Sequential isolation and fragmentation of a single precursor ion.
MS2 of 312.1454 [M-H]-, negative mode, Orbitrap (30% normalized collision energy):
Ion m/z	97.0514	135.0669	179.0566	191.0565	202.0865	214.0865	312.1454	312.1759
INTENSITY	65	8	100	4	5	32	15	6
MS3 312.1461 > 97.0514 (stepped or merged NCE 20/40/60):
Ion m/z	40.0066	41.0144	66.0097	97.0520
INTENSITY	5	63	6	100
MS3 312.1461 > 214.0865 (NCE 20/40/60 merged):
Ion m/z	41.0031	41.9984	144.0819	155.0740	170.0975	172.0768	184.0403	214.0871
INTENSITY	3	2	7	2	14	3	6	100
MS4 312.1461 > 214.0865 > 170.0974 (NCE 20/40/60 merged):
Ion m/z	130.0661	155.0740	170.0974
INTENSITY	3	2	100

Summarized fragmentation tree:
C16H18N5O2- -(C13H13NO2)-> C3H5N4-
C16H18N5O2- -(C3H6N4)-> C13H12NO2- -(CO2)-> C12H12N-
FORMULA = C16H19N5O2
SMILES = CCc1ccccc1N1CC(C(=O)Nc2n[nH]c(C)n2)CC1=O
